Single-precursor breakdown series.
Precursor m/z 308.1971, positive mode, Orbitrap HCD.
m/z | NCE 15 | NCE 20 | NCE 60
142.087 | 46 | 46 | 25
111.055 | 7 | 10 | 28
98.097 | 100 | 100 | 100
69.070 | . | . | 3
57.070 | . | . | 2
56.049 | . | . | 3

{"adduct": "[M+H]+", "fragments": "142.087 C7H12NO2+; 111.055 C5H7N2O+; 98.097 C6H12N+", "formula": "C16H25N3O3", "smiles": "Cc1ccc(OCC2CCN(C(=O)OC(C)(C)C)CC2)nn1"}
